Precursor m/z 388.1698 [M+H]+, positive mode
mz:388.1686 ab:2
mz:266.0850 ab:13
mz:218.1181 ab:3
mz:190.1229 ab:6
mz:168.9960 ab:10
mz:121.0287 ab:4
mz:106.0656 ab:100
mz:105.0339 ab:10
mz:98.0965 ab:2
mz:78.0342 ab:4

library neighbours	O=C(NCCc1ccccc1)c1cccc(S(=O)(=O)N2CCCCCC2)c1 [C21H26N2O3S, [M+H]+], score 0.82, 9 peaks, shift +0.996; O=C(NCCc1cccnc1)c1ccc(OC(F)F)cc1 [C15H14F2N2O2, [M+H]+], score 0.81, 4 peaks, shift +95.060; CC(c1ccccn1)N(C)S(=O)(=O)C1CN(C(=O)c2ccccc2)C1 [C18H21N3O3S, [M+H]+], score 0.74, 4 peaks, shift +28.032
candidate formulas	C17H26FN3O4S (-0.7 ppm), C20H25N3O3S (+2.2 ppm), C23H21F4N (+3.9 ppm), C15H31FNO5PS (-5.0 ppm), C14H25ClF3N5O2 (-6.1 ppm); 93 CHNOPSFCl formulas within 10 ppm
formula	C20H25N3O3S
fragments	266.0850 C13H16NO3S+, 168.9960 C7H5O3S+, 106.0656 C7H8N+, 105.0339 C7H5O+, 78.0342 C5H4N+
smiles	O=C(NCCc1ccccn1)c1cccc(S(=O)(=O)N2CCCCCC2)c1
instrument	Bruker timsTOF Pro 2
collision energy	40 eV
ccs	203.1
